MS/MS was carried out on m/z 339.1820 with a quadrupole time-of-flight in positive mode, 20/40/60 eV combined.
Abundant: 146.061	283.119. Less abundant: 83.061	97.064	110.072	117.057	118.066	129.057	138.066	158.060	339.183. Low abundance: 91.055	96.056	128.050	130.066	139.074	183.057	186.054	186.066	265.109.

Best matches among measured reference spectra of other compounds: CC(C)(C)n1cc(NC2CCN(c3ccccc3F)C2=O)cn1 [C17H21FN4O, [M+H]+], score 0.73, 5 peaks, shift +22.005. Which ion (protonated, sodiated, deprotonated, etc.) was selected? [M+H]+. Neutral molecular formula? C19H22N4O2. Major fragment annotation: 283.119 C15H15N4O2+, 146.061 C9H8NO+, 110.072 C5H8N3+. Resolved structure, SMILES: Cc1cc(NC(=O)COc2ccc3ncccc3c2)n(C(C)(C)C)n1.
